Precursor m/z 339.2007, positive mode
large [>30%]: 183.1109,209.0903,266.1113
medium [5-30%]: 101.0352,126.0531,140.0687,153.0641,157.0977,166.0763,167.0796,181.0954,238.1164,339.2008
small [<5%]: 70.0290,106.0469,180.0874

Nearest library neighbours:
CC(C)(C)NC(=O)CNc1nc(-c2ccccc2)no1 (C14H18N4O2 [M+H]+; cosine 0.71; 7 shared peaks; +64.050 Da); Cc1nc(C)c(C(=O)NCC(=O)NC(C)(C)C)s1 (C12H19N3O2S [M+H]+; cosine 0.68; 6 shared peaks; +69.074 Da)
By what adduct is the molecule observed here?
[M+H]+
Monoisotopic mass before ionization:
338.1930
What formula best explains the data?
C14H25F3N4O2
Structure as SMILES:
CC1CN(C(=O)NCC(=O)NC(C)(C)C)CCN1CC(F)(F)F
Instrument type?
Bruker timsTOF Pro 2
CE:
20/40/60 eV combined
Collision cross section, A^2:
183.8
